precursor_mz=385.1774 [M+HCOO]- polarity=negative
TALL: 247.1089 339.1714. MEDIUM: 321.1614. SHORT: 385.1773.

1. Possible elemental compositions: C15H27F3N2OS (-1.2 ppm), C20H24N2O3 (+1.5 ppm), C17H31ClF2S (-3.3 ppm); 43 CHNOPSFCl formulas within 10 ppm
2. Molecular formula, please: C20H24N2O3
3. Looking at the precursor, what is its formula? C21H25N2O5-
4. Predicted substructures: amide, alcohol, benzene ring
5. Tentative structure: CCCNC(=O)c1cccc(C(=O)NCC(O)Cc2ccccc2)c1
6. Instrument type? Bruker timsTOF Pro 2
7. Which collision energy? 20 eV
8. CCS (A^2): 198.0
